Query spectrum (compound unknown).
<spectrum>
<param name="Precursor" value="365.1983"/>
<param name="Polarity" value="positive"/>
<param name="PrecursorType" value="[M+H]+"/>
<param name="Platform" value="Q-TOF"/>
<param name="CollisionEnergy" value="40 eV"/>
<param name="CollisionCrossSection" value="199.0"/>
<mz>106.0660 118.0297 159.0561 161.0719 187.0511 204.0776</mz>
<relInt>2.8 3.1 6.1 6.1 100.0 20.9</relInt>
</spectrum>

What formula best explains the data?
C21H24N4O2
Annotation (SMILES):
Cc1nnc(-c2cccc(C(=O)NCC(Nc3ccccc3)C(C)C)c2)o1
